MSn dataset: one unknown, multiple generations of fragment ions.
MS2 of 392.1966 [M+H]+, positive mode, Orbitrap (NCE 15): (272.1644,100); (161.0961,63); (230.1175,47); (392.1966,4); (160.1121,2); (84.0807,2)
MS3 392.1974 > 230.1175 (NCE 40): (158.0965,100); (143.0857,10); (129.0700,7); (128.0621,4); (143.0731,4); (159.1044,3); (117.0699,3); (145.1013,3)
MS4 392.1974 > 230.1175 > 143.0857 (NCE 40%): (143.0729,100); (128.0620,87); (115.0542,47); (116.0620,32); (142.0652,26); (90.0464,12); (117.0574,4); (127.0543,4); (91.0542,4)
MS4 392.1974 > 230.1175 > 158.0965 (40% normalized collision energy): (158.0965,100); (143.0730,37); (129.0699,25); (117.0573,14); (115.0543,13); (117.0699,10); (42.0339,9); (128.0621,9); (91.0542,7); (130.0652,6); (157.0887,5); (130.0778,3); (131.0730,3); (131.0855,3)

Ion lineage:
C23H26N3O3+ -(C9H10N2O)-> C14H16NO2+ -(C3H5NO2)-> C11H11+
C23H26N3O3+ -(C9H10N2O)-> C14H16NO2+ -(C3H4O2)-> C11H12N+
Question: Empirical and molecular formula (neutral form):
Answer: C23H25N3O3
Question: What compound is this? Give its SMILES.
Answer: C1CC(C(=O)N2CCC(Oc3ncccc3C#N)CC2)(c2ccccc2)CCO1
